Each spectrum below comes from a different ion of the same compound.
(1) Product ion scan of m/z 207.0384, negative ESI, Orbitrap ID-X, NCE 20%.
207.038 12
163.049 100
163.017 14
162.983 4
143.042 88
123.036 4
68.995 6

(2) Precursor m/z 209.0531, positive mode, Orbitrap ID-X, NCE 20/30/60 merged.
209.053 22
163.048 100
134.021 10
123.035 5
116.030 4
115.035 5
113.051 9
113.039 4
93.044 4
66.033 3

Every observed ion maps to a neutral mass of 208.0457 from 207.0384 as [M-H]-; 208.0458 from 209.0531 as [M+H]+.
1. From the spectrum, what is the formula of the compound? C7H7F3N2O2
2. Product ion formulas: from the [M+H]+ precursor, 163.048 C6H6F3N2+; 134.021 C5H3F3N+; 123.035 C6H4FN2+; 113.051 C5H6FN2+; 93.044 C5H5N2+
3. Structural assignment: Cc1cc(C(F)(F)F)nn1CC(=O)O
